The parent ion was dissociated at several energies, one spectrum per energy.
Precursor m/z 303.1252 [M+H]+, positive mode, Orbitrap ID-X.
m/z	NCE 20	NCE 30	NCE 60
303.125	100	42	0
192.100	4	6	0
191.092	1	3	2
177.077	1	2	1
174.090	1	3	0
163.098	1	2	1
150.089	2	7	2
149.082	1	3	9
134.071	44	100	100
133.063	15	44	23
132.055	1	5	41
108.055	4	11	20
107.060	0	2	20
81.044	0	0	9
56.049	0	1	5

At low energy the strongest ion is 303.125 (C15H16FN4O2+), but at high energy 134.071 (C7H8N3+) outgrows it.
{"fragments": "134.071 C7H8N3+; 133.063 C7H7N3+; 132.055 C7H6N3+; 108.055 C5H6N3+; 107.060 C6H7N2+", "formula": "C15H15FN4O2", "name": "2-(4-fluorophenoxy)-N-[1-(pyrazin-2-yl)azetidin-3-yl]acetamide", "smiles": "O=C(COc1ccc(F)cc1)NC1CN(c2cnccn2)C1"}
